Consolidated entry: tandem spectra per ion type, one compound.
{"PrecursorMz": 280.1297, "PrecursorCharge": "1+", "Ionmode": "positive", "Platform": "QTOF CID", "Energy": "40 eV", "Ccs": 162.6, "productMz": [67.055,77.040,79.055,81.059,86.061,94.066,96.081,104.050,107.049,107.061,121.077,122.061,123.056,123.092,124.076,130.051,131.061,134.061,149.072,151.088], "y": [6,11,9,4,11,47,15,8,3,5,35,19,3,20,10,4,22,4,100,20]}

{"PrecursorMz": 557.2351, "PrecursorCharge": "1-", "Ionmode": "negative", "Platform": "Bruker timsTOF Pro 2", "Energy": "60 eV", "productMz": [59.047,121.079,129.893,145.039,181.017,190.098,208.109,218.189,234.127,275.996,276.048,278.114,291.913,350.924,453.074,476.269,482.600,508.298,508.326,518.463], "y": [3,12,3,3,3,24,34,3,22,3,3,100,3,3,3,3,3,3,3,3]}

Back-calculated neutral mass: 279.1224 from 280.1297 as [M+H]+, 279.1212 from 557.2351 as [2M-H]-.
What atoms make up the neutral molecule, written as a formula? C13H17N3O4
Main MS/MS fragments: from the [M+H]+ precursor, 151.088 C8H11N2O+, 149.072 C8H9N2O+, 131.061 C8H7N2+, 123.092 C7H11N2+, 121.077 C7H9N2+
Annotated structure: CC(C)c1ncncc1C(=O)N1CCOC(C(=O)O)C1
